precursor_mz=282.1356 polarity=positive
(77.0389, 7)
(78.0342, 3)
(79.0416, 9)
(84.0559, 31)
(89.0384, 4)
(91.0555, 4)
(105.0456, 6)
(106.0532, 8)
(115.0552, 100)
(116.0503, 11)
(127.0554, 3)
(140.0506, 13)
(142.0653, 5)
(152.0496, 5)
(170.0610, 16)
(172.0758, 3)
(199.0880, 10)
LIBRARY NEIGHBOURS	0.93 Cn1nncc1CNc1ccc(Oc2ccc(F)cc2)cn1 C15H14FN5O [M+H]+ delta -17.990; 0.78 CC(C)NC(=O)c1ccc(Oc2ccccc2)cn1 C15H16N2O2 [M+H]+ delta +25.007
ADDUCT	[M+H]+
FORMULA	C15H15N5O
FRAGMENTS	199.0880 C12H11N2O+; 170.0610 C11H8NO+; 140.0506 C10H6N+; 84.0559 C3H6N3+; 79.0416 C5H5N+
DIAGNOSTIC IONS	77.0389 = phenyl
RDBE	11
NAME	N-[(1-methyl-1H-1,2,3-triazol-5-yl)methyl]-5-phenoxypyridin-2-amine
SMILES	Cn1nncc1CNc1ccc(Oc2ccccc2)cn1
INSTRUMENT	Bruker timsTOF Pro 2
COLLISION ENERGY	60 eV
CCS	171.8
